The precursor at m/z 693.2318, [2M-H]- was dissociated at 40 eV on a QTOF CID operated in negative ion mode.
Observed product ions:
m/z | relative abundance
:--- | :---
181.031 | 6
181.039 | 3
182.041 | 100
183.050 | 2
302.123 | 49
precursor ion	C36H41N2O8S2-
formula	C18H21NO4S
rdbe	9
groups	carboxylic acid, aniline nitrogen, sulfonamide, benzene ring
smiles	c1(N(CC)S(=O)(=O)c2ccc(C(C)(C)C(=O)O)cc2)ccccc1
name	2-{4-[ethyl(phenyl)sulfamoyl]phenyl}-2-methylpropanoic acid
